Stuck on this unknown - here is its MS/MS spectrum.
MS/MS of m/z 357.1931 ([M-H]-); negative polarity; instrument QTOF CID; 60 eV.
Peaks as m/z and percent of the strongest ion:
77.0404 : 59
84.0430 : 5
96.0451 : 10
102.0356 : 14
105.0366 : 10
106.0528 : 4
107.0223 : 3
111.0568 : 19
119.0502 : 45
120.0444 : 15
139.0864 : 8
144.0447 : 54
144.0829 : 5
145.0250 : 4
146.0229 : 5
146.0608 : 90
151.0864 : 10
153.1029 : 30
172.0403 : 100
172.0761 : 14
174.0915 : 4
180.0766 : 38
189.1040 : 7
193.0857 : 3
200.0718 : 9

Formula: C19H26N4O3
Name: 3-(1-benzoylpyrrolidine-2-amido)-N-ethylpyrrolidine-1-carboxamide
Smiles: CCNC(=O)N1CCC(NC(=O)C2CCCN2C(=O)c2ccccc2)C1
